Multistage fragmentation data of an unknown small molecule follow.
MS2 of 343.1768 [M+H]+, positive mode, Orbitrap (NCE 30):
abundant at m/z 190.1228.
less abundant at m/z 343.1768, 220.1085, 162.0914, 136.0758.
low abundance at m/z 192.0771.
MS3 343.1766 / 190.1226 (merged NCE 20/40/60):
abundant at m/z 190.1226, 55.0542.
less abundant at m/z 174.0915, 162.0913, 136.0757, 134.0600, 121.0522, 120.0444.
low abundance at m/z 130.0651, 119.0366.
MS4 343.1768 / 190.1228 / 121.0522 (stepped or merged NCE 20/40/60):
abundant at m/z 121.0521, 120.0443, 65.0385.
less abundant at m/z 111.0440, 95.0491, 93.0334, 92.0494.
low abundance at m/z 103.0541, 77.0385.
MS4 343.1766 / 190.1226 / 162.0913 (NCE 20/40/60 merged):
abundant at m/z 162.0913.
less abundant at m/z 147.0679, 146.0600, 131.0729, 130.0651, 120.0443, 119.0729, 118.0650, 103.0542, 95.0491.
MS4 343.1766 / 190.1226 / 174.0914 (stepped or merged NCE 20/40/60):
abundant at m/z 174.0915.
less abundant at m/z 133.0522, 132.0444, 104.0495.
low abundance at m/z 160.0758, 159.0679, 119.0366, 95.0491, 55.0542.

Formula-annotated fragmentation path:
C18H23N4O3+, minus C6H7N3O2 gives C12H16NO+, minus C5H9 gives C7H7NO+
C18H23N4O3+, minus C6H7N3O2 gives C12H16NO+, minus C2H4 gives C10H12NO+
C18H23N4O3+, minus C6H7N3O2 gives C12H16NO+, minus CH4 gives C11H12NO+
What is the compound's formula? C18H22N4O3
Propose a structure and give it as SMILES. COc1ccccc1N1CCC(NC(=O)c2ccc(=O)n(C)n2)CC1
